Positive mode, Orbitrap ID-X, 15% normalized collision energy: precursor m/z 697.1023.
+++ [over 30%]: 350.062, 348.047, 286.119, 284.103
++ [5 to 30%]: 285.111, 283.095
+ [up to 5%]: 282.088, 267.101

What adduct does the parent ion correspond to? [M+H]+. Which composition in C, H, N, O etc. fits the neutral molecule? C30H28N6O6S4. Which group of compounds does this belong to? Organoheterocyclic compounds > Indoles and derivatives. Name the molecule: Chaetocin. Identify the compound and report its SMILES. CN1C(=O)C23CC4(C56CC78SSC(CO)(C(=O)N7C5Nc5ccccc56)N(C)C8=O)c5ccccc5NC4N2C(=O)C1(CO)SS3. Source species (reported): Chaetomium virescens, Chaetomium minutum.
